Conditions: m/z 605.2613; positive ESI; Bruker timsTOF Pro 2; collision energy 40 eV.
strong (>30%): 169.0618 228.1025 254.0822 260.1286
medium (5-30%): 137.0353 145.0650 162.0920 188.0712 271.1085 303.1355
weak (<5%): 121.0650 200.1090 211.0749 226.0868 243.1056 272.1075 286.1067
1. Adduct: [2M+H]+
2. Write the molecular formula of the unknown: C16H18N2O4
3. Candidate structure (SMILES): COC(=O)C1=C(C)NC(=O)NC1C=Cc1ccccc1OC
4. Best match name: methyl 4-[2-(2-methoxyphenyl)ethenyl]-6-methyl-2-oxo-1,2,3,4-tetrahydropyrimidine-5-carboxylate
